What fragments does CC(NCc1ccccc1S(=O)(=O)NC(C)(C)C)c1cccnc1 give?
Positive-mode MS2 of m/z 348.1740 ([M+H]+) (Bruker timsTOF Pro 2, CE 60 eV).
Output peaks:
abundant: 106.066, 134.006
less abundant: 77.039, 78.034, 79.055, 80.050, 109.011, 125.006
